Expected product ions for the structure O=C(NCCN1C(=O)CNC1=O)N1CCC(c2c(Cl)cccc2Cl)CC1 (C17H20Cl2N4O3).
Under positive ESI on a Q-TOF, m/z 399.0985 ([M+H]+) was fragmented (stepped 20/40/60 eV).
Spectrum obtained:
127.0507 0.11 C5H7N2O2+, 141.0701 0.11 C11H9+, 142.0785 0.17 C11H10+, 143.0857 0.35 C11H11+, 149.0147 0.06 C9H6Cl+, 150.0236 0.09 C9H7Cl+, 158.9764 0.51 C7H5Cl2+, 163.0318 0.13 C10H8Cl+, 170.0578 0.14, 177.0469 0.29 C11H10Cl+, 178.0546 0.55 C11H11Cl+, 184.9920 0.23 C9H7Cl2+, 213.0240 0.49 C11H11Cl2+, 230.0503 1.00 C11H14Cl2N+, 256.0300 0.76 C12H12Cl2NO+, 399.0991 0.39 C17H21Cl2N4O3+
